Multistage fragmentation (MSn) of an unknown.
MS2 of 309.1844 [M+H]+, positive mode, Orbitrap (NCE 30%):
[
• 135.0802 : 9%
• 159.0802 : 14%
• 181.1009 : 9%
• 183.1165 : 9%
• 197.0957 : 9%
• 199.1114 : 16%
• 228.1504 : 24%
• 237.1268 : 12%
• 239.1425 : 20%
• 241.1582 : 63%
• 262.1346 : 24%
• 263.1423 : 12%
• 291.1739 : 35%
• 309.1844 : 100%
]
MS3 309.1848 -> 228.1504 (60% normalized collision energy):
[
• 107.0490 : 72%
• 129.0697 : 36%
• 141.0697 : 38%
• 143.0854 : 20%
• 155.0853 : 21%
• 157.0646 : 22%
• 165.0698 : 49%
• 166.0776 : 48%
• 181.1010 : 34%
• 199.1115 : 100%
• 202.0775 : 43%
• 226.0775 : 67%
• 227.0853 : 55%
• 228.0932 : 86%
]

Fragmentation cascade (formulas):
C21H25O2+ -(C5H5O)-> C16H20O+
{"formula": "C21H24O2", "class": "Estrane steroids", "smiles": "CCC12C=CC3=C4CCC(=O)C=C4CCC3C1CCC2(O)C#C", "name": "Gestrinone"}
